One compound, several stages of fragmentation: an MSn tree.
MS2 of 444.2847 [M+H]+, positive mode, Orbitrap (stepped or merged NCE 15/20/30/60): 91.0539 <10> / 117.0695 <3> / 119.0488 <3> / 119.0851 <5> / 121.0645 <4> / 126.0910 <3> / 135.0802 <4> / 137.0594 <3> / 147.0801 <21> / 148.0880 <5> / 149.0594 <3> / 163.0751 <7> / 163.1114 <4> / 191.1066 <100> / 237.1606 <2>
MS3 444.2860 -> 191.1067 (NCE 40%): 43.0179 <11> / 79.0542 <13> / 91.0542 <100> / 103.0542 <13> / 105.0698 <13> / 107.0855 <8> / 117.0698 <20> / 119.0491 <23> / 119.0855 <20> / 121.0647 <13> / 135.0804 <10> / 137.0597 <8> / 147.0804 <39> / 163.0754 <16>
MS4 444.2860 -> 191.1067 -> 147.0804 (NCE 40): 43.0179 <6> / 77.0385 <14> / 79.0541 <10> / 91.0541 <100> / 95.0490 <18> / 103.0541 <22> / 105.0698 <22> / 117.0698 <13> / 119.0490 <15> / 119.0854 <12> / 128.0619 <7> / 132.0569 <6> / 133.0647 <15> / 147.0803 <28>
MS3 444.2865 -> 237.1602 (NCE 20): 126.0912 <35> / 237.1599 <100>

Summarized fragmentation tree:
C25H38N3O4+ -(C13H23N3O2)-> C12H15O2+ -(C2H4O)-> C10H11O+
C25H38N3O4+ -(C12H17NO2)-> C13H21N2O2+
{"formula": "C25H37N3O4", "smiles": "C1CCC(NC(=O)CC2CCN(C(=O)NCc3cc4c(cc3OCC)CC(C)O4)CC2)C1"}
